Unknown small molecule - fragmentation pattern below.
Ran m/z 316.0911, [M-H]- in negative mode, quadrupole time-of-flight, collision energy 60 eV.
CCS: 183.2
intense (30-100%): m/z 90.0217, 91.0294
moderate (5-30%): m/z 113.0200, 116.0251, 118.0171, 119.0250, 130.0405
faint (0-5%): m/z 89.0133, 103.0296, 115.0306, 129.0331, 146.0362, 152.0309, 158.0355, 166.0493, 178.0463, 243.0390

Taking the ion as [M-H]-, the neutral mass is 316.0911 + 1.0073 = 317.0984 Da.
formula_candidates=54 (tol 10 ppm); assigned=C16H13F2N3O2; error=+2.5 ppm; rdbe=11
Proposed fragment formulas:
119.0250 C6H3N2O-, loss of C10H9F2NO
118.0171 C6H2N2O-, loss of C10H10F2NO
116.0251 C6H2N3-, loss of C10H10F2O2
91.0294 C5H3N2-, loss of C11H9F2NO2
90.0217 C5H2N2-, loss of C11H10F2NO2
Substructures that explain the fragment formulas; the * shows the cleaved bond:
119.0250 *C(=O)c1c[nH]c(C#N)c1
118.0171 *C(=O)c1c[nH]c(C#N)c1
91.0294 *c1c[nH]c(C#N)c1
90.0217 *c1c[nH]c(C#N)c1
Everything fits 4-[2-(3,4-difluorophenyl)-4-hydroxypyrrolidine-1-carbonyl]-1H-pyrrole-2-carbonitrile, C16H13F2N3O2, SMILES N1(C(=O)c2c[nH]c(C#N)c2)CC(O)CC1c1ccc(F)c(F)c1.
